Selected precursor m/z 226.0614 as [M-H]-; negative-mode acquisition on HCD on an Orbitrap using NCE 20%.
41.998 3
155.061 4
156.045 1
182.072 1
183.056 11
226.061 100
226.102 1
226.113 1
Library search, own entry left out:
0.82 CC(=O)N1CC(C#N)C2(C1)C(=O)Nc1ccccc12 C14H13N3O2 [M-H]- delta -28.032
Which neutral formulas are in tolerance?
C7H10ClN7 (+0.2 ppm), C9H13ClF3N (-0.8 ppm), C12H9N3O2 (-3.5 ppm); 4 CHNOPSFCl formulas within 5 ppm
Suggest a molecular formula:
C12H9N3O2
Molecular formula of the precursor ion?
C12H8N3O2-
Exercise: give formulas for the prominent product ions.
183.056 C11H7N2O-, 155.061 C10H7N2-
How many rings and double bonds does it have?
10
Annotation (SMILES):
O=c1[nH]c(O)c(C=C2C=Nc3ccccc32)[nH]1
State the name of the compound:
5-[(1H-indol-3-yl)methylidene]imidazolidine-2,4-dione
